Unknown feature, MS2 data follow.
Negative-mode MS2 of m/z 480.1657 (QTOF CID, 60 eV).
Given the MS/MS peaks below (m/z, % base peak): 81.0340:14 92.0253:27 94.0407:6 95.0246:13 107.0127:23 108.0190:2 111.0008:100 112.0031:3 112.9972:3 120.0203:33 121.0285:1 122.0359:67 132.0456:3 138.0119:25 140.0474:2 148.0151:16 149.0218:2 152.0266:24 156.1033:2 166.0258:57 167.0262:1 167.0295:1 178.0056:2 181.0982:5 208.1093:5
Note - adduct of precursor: [M+HCOO]-
Formula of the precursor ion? C21H27ClN5O6-
Product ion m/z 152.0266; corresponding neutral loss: C13H20N4O6
Determine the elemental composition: C20H26ClN5O4
Double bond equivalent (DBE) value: 10
Structure, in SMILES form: O=C(Cn1cc(NC(=O)NC(CO)c2ccc(Cl)cc2)cn1)N1CC(C)OC(C)C1
